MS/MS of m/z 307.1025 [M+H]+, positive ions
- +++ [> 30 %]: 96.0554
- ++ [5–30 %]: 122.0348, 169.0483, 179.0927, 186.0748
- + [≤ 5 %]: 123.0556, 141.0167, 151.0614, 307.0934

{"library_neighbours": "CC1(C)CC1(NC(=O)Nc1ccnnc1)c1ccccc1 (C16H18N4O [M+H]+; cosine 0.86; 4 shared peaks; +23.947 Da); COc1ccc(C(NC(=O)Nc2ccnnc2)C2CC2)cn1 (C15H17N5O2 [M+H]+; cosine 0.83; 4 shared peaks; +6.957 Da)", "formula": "C14H15FN4OS", "smiles": "O=C(NCCCSc1ccc(F)cc1)Nc1ncccn1", "instrument": "Orbitrap ID-X", "collision_energy": "30% (normalized)"}
